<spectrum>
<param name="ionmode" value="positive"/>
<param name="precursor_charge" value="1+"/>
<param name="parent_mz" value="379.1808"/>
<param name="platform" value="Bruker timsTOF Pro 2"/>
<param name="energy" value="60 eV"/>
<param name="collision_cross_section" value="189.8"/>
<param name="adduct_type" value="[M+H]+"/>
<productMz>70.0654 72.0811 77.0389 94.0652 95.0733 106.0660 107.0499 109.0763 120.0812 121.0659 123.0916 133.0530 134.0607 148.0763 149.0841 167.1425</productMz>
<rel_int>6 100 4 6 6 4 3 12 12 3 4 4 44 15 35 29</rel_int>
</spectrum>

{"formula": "C18H26N4O3S", "smiles": "c1cc(C)cc2c1N(S(=O)(=O)c1c(C)nn(CCN(C)C)c1C)CCO2"}
